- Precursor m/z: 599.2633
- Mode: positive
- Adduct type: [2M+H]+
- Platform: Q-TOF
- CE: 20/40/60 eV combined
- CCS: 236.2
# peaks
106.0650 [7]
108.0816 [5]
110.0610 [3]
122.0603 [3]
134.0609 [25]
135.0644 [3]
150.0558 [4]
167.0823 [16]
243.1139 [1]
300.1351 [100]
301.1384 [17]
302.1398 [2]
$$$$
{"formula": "C16H17N3O3", "name": "N-[3-(carbamoylmethoxy)phenyl]-2-cyclopropyl-1H-pyrrole-3-carboxamide", "smiles": "NC(=O)COc1cccc(NC(=O)c2cc[nH]c2C2CC2)c1"}
